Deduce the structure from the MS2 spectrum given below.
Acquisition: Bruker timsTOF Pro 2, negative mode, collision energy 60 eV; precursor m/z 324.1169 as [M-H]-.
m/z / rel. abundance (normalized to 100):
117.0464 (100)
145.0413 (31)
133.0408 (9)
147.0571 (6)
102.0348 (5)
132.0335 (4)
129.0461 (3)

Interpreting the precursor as [M-H]- gives M = 324.1169 + 1.0073, i.e. 325.1242 Da.
Accurate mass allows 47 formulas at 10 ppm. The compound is C15H17F2N3O3 (+1.2 ppm, 8 rings plus double bonds).
Peak-by-peak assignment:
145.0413 C8H5N2O-, loss of C7H11F2NO2
133.0408 C7H5N2O-, loss of C8H11F2NO2
132.0335 C7H4N2O-, loss of C8H12F2NO2
117.0464 C4H6FN2O-, loss of C11H10FNO2
102.0348 C7H4N-, loss of C8H12F2N2O3
The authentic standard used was 4-{2-[4,4-difluoro-2-(hydroxymethyl)pyrrolidin-1-yl]acetyl}-1,2,3,4-tetrahydroquinoxalin-2-one, C15H17F2N3O3, SMILES O=C1CN(C(=O)CN2CC(F)(F)CC2CO)c2ccccc2N1.
